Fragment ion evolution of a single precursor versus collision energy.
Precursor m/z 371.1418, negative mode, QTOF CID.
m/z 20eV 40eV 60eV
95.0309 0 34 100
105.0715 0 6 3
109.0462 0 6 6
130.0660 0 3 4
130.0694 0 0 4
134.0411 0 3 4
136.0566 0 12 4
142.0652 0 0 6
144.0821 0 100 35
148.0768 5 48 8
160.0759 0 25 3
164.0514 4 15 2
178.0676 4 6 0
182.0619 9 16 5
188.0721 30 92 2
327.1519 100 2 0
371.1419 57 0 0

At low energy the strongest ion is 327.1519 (C19H20FN2O2-), but at high energy 95.0309 (C6H4F-) outgrows it.
{"adduct": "[M-H]-", "formula": "C20H21FN2O4", "smiles": "Cc1ccc(C(=O)NCC(=O)N(CC(=O)O)Cc2ccc(F)cc2)cc1C"}
